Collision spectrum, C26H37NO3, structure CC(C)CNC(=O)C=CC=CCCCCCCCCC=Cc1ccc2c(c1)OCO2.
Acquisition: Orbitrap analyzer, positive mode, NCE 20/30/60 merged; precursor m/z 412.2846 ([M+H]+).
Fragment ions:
Intense, 30-100%: m/z 135.0441, 339.1959, 412.2855
Moderate, 5-30%: m/z 57.0698, 67.0540, 79.0540, 86.0963, 103.0540, 123.0440, 131.0491, 151.0755, 161.0598, 177.0914, 275.2011, 311.2009
